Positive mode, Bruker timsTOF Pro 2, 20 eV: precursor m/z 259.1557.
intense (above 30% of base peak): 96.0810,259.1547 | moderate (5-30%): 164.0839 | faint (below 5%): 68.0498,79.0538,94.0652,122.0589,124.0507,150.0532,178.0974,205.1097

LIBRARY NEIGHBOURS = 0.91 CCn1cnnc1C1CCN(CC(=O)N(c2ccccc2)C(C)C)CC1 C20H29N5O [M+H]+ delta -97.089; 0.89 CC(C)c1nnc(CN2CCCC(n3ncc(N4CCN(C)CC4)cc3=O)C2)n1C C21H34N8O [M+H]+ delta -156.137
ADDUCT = [M+H-H2O]+
FORMULA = C14H20N4O2
GROUPS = alcohol; urea; pyrrolidine; pyrazole
SMILES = C1CC12CN(C(=O)Nc1cnn(CC3CC3)c1)CC2O
